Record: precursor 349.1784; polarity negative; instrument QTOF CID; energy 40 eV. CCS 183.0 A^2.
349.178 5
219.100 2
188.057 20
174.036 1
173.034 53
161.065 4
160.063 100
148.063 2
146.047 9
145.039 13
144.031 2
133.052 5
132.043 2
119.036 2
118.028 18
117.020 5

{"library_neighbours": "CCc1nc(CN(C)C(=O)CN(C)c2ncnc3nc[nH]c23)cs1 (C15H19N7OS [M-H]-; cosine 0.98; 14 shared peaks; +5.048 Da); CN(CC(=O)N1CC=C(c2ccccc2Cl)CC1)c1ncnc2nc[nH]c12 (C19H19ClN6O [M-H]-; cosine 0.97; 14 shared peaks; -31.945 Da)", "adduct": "[M-H]-", "neutral_mass": "350.1855", "candidate_formulas": "C19H22N6O (+0.5 ppm), C15H27FN2O6 (+1.0 ppm), C12H27N6O4P (+7.2 ppm), C11H23FN8O4 (+8.7 ppm); 45 CHNOPSFCl formulas within 10 ppm", "formula": "C19H22N6O", "smiles": "CN(CC1(c2ccccc2)CC1)C(=O)CN(C)c1ncnc2nc[nH]c12"}
